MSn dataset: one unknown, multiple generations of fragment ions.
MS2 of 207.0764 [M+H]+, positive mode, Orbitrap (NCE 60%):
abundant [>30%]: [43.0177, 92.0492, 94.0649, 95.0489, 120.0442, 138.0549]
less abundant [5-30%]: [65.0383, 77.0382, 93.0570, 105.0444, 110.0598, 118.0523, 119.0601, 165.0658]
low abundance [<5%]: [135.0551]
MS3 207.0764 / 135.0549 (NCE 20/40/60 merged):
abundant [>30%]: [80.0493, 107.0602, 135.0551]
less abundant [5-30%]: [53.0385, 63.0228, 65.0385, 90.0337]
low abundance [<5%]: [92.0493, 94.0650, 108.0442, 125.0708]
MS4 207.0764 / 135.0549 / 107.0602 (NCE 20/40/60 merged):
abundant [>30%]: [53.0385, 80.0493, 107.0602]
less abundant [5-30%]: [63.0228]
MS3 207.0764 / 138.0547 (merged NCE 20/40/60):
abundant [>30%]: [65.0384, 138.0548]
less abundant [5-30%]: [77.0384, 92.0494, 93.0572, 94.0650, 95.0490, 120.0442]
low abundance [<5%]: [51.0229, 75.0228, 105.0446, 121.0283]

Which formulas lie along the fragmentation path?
C10H11N2O3+, minus C3H4O2 gives C7H7N2O+, minus CO gives C6H7N2+
C10H11N2O3+, minus C3H3NO gives C7H8NO2+
Q: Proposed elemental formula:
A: C10H10N2O3
Q: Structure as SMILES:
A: O=C1CCNc2ccc(C(=O)O)cc2N1
Q: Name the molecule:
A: 4-oxo-2,3,4,5-tetrahydro-1H-1,5-benzodiazepine-7-carboxylic acid
